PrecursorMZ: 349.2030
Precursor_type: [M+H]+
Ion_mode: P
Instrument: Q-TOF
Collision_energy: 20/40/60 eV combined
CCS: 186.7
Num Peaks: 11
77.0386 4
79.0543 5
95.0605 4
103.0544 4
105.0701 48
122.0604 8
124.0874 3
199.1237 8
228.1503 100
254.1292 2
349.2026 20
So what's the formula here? C21H24N4O
Structural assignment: Cc1cc(C)c(C(=O)N2CCc3c(ncn3CCc3ccccc3)C2)[nH]1
